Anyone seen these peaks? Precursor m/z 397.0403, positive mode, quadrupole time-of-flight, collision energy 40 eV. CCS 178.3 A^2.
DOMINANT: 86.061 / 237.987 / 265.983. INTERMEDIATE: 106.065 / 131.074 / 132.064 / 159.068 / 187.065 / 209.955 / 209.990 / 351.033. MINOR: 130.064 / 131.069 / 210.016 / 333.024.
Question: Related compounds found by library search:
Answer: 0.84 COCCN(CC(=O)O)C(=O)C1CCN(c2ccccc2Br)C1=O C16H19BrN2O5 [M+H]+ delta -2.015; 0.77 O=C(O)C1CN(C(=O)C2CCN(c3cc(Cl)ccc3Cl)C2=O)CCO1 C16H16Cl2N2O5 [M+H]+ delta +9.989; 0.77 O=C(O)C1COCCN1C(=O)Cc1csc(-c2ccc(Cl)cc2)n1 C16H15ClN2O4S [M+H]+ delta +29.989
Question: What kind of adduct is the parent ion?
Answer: [M+H]+
Question: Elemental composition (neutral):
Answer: C16H17BrN2O5
Question: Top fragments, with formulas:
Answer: 351.033 C15H16BrN2O3+, 265.983 C11H9BrNO2+, 237.987 C10H9BrNO+, 209.990 C9H9BrN+, 159.068 C10H9NO+, 132.064 C5H10NO3+, 131.074 C9H9N+, 86.061 C4H8NO+
Question: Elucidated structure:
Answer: O=C(O)C1COCCN1C(=O)C1CCN(c2ccccc2Br)C1=O
